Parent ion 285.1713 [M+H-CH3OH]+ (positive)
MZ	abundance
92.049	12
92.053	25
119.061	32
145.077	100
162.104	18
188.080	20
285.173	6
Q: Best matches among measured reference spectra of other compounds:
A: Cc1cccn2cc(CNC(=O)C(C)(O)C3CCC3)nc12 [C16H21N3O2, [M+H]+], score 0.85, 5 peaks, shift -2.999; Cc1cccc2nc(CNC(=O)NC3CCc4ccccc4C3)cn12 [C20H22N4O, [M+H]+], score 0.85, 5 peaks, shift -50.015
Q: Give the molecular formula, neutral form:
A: C17H24N4O2
Q: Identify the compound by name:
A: 3-(2-cyclopropyl-2-methoxypropyl)-1-({6-methylimidazo[1,2-a]pyridin-2-yl}methyl)urea
Q: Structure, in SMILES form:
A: O=C(NCc1cn2cc(C)ccc2n1)NCC(C)(OC)C1CC1
Q: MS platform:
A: Bruker timsTOF Pro 2
Q: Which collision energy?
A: stepped 20/40/60 eV
Q: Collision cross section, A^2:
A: 169.9
